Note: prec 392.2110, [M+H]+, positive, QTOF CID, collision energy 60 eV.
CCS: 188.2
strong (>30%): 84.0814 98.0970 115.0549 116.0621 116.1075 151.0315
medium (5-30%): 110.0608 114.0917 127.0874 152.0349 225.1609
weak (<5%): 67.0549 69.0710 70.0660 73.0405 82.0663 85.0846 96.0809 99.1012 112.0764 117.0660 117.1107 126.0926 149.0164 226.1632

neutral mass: 391.2027
formula: C21H30ClN3O2
name: N-(4-chloro-2,3-dihydro-1H-inden-1-yl)-4-[2-(pyrrolidin-1-yl)ethoxy]piperidine-1-carboxamide
smiles: O=C(NC1CCc2c(Cl)cccc21)N1CCC(OCCN2CCCC2)CC1
